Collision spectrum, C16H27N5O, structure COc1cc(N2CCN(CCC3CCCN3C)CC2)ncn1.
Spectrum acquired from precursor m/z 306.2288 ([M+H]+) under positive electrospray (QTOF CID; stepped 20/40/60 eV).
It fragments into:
- 30-100%: 84.0812 [C5H10N+], 112.1124 [C7H14N+], 306.2291 [C16H28N5O+]
- 5-30%: 111.0556 [C5H7N2O+], 137.0713 [C7H9N2O+], 152.0822 [C7H10N3O+], 178.0978 [C9H12N3O+], 207.1244 [C10H15N4O+]
